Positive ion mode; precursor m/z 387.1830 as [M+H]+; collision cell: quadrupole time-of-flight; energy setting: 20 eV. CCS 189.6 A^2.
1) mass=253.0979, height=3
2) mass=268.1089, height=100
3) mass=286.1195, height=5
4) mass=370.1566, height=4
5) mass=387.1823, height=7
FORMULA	C23H22N4O2
FRAGMENTS	370.1566 C23H20N3O2+, 268.1089 C15H14N3O2+, 253.0979 C15H13N2O2+
SMILES	NC(=O)c1cccc(CCNc2ccc(C(=O)N3CCc4ccccc43)cn2)c1
